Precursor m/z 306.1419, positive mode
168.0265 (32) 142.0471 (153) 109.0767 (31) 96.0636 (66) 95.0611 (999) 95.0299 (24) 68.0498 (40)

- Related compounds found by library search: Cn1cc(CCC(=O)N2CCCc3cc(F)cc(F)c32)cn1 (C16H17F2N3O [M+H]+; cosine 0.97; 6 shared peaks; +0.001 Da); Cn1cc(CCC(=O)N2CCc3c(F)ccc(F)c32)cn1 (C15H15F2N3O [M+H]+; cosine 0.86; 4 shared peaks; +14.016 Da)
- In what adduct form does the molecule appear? [M+H]+
- State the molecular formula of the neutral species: C16H17F2N3O
- Putative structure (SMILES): Cn1cc(CCC(=O)N2CCCc3c(F)ccc(F)c32)cn1
- Proper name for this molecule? 1-(5,8-difluoro-1,2,3,4-tetrahydroquinolin-1-yl)-3-(1-methyl-1H-pyrazol-4-yl)propan-1-one
- MS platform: Bruker timsTOF Pro 2
- Which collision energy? 60 eV
- Collision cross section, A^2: 173.5
